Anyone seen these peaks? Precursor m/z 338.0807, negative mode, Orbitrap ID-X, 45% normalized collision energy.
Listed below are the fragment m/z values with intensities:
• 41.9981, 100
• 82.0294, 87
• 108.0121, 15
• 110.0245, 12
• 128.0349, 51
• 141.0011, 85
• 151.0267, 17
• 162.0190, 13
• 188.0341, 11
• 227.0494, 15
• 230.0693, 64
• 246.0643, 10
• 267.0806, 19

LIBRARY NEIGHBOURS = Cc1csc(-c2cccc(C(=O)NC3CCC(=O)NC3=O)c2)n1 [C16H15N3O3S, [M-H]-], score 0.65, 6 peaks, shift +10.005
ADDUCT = [M-H]-
NEUTRAL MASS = 339.0889
FORMULA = C14H17N3O5S
FRAGMENTS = 141.0011 C6H5O2S-; 82.0294 C4H4NO-; 41.9981 CNO-
SMILES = CN(C)S(=O)(=O)c1ccc(C(=O)NC2CCC(=O)NC2=O)cc1
